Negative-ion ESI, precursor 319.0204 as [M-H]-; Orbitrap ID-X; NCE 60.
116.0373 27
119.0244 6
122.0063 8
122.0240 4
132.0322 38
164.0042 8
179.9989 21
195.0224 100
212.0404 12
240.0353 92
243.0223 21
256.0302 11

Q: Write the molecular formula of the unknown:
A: C14H12N2O3S2
Q: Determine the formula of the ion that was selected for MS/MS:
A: C14H11N2O3S2-
Q: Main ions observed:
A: 240.0353 C13H8N2OS-; 164.0042 C7H4N2OS-; 122.0063 C6H4NS-
Q: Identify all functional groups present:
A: sulfone; aniline nitrogen; benzene ring; furan; thiazole
Q: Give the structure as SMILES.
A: CS(=O)(=O)c1ccc(Nc2nc(-c3ccoc3)cs2)cc1
